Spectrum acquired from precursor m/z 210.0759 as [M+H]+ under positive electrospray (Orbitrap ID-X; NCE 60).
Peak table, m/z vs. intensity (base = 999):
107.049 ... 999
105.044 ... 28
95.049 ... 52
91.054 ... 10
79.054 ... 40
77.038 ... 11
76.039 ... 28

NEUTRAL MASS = 209.0688
FRAGMENTS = 107.049 C7H7O+, 95.049 C6H7O+, 79.054 C6H7+
FORMULA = C10H11NO4
GROUPS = carboxylic acid, amide, phenol, benzene ring
SMILES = O=C(O)CNC(=O)Cc1ccc(O)cc1
NAME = 4-Hydroxyphenylacetylglycine
